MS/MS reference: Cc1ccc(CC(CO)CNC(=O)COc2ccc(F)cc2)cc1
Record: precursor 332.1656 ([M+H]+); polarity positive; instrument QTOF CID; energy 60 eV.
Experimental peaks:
145.1016	94
143.0867	58
130.0783	290
129.0708	362
128.0627	136
127.0546	56
125.0409	93
123.0355	24
117.0708	122
115.0552	192
105.0708	999
103.0551	148
97.0453	161
95.0298	554
91.0550	120
79.0546	182
77.0391	253
75.0238	69
74.0154	33
